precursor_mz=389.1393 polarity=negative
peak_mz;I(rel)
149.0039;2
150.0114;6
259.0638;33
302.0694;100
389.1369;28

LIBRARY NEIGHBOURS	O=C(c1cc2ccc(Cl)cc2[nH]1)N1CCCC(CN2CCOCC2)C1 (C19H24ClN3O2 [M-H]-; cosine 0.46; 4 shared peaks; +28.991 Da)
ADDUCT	[M-H]-
FORMULA	C19H23ClN4O3
NAME	N-[1-(6-chloro-1H-indole-2-carbonyl)piperidin-4-yl]morpholine-4-carboxamide
SMILES	O=C(NC1CCN(C(=O)c2cc3ccc(Cl)cc3[nH]2)CC1)N1CCOCC1
INSTRUMENT	Bruker timsTOF Pro 2
COLLISION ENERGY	stepped 20/40/60 eV
CCS	206.9
